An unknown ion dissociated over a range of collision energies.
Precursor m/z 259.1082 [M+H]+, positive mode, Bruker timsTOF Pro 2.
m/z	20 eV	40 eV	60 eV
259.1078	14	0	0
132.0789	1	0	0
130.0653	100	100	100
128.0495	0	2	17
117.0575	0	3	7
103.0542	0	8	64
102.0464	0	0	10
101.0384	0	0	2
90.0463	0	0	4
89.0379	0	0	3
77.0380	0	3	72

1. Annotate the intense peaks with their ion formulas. 130.0653 C9H8N+, 128.0495 C9H6N+, 77.0380 C6H5+
2. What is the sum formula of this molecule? C14H14N2O3
3. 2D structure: O=C(O)C1CN(C(=O)Cn2ccc3ccccc32)C1
